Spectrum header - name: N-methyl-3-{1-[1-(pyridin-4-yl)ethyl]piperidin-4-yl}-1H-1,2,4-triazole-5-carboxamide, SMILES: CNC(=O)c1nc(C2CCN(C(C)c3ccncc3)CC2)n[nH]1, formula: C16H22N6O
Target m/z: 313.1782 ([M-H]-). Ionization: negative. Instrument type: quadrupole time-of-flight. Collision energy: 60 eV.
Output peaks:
94.041 | 0.230
151.063 | 1.000
165.079 | 0.028
206.102 | 0.091
Ion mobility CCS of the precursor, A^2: 187.1
